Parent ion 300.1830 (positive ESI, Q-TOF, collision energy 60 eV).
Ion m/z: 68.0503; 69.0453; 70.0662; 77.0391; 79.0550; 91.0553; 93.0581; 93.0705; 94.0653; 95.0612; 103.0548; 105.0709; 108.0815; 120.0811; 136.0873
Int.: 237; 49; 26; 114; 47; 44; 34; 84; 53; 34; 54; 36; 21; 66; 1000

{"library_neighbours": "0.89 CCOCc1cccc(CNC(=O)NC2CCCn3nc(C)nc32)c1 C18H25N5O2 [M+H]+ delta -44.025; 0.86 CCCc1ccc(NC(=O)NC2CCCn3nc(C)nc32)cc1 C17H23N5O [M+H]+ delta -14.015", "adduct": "[M+H]+", "candidate_formulas": "C13H22FN5O2 (-0.1 ppm), C15H26ClN3O (-2.4 ppm), C16H21N5O (+3.7 ppm), C10H23F2N5O3 (-3.9 ppm), C11H21F4N5 (+8.1 ppm); 15 CHNOPSFCl formulas within 10 ppm", "formula": "C16H21N5O", "fragments": "136.0873 C7H10N3+, 77.0391 C6H5+, 68.0503 C4H6N+", "groups": "urea; benzene ring", "smiles": "N(C(=O)NC1CCCn2nc(C)nc21)c1ccc(CC)cc1"}
